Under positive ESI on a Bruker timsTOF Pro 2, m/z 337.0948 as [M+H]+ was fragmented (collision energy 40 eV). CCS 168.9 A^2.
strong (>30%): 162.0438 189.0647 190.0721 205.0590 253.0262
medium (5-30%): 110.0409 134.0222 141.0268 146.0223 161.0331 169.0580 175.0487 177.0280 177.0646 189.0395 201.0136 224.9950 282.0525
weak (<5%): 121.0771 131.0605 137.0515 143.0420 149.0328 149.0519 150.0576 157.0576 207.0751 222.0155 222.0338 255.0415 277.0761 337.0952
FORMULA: C12H15F3N4O2S
FRAGMENTS: 282.0525 C9H11F3N3O2S+, 277.0761 C12H13N4O2S+, 255.0415 C8H10F3N2O2S+, 253.0262 C8H8F3N2O2S+, 224.9950 C6H4F3N2O2S+, 175.0487 C7H6F3N2+, 161.0331 C6H4F3N2+, 146.0223 C6H3F3N+
NAME: N-(2-cyano-2-methylethyl)-6-(ethylamino)-5-(trifluoromethyl)pyridine-3-sulfonamide
SMILES: CCNc1ncc(S(=O)(=O)NCC(C)C#N)cc1C(F)(F)F
